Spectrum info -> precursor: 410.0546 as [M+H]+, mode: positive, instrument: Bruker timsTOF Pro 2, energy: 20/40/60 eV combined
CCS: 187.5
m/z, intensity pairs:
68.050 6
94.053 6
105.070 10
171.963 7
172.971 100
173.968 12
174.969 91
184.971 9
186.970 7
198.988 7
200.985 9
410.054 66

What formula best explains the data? C17H20BrN3O2S. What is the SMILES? Cc1ccc(S(=O)(=O)N2CCN(c3ccc(Br)cn3)CC2)cc1C. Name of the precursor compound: 1-(5-bromopyridin-2-yl)-4-(3,4-dimethylbenzenesulfonyl)piperazine.
